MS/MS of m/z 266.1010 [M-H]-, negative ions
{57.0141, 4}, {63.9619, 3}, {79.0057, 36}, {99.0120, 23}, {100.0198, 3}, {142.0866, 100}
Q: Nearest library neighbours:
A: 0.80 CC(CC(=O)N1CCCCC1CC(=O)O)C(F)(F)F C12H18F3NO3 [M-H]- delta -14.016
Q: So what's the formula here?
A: C11H16F3NO3
Q: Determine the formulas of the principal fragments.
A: 79.0057 C4HNO-; 57.0141 C3H2F-
Q: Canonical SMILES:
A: CC1(C(=O)O)CCCN(C(=O)CCC(F)(F)F)C1
Q: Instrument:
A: Orbitrap ID-X
Q: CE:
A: 60% (normalized)
